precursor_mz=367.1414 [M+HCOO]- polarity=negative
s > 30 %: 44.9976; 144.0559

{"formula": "C18H18N4O2", "smiles": "c1ncccc1-c1nccn1CCNC(=O)c1ccc(OC)cc1", "instrument": "Orbitrap ID-X", "collision_energy": "NCE 60%"}
